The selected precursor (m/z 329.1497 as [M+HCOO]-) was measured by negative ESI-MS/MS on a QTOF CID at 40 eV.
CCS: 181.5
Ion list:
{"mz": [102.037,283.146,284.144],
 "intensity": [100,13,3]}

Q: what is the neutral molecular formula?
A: C17H20N2O2
Q: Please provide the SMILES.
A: N#Cc1cccc(C(=O)NCC2CCOC3(CCC3)C2)c1
